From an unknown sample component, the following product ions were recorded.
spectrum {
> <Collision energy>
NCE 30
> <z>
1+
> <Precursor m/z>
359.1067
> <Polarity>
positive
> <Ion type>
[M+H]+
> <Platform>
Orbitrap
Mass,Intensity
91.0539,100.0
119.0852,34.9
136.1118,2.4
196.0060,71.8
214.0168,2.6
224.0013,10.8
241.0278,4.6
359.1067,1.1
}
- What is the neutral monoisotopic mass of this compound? 358.0987
- Peak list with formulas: 196.0060 C8H6NO3S+, 119.0852 C9H11+, 91.0539 C7H7+
- Which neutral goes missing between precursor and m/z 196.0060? C10H13NO
- List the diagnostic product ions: 91.0539 = benzyl/tropylium
- Formula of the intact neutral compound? C18H18N2O4S
- What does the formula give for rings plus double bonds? 11
- Please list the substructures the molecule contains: amide; lactam; sulfonamide; benzene ring
- Name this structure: 2-(1,1-dioxido-3-oxo-1,2-benzisothiazol-2(3H)-yl)-N-(1-methyl-2-phenylethyl)acetamide
- Molecular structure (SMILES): S1(=O)(=O)c2ccccc2C(=O)N1CC(=O)NC(C)Cc1ccccc1
